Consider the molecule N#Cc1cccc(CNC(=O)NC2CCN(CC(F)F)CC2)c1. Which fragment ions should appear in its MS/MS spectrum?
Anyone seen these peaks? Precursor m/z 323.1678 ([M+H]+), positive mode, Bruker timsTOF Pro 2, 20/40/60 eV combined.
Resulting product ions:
BEGIN PEAKS
74.0405; I=4 [C3H5FN+]
92.0309; I=8 [C3H4F2N+]
94.0466; I=16 [C3H6F2N+]
116.0498; I=10 [C8H6N+]
120.0625; I=17 [C5H8F2N+]
146.0783; I=5 [C7H10F2N+]
148.0938; I=100 [C7H12F2N+]
165.1203; I=29 [C7H15F2N2+]
191.0996; I=38 [C8H13F2N2O+]
242.1292; I=3 [C14H16N3O+]
323.1681; I=60 [C16H21F2N4O+]
END PEAKS
Ion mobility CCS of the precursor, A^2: 171.1
